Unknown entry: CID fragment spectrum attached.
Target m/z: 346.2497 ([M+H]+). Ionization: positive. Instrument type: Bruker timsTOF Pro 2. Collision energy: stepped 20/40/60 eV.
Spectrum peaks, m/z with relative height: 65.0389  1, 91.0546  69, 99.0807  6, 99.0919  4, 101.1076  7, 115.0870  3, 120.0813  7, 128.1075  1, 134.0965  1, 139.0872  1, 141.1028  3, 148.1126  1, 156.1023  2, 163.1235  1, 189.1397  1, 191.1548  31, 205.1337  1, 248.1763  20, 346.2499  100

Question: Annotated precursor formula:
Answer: C20H32N3O2+
Question: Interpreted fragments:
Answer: 248.1763 C14H22N3O+; 191.1548 C12H19N2+; 91.0546 C7H7+
Question: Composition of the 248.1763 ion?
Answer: C14H22N3O+
Question: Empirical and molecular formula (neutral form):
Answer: C20H31N3O2
Question: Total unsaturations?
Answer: 7
Question: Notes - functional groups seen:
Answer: amide, tertiary amine, benzene ring
Question: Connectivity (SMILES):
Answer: CC(C)(C)CC(=O)NCC(=O)N1CCCN(Cc2ccccc2)CC1
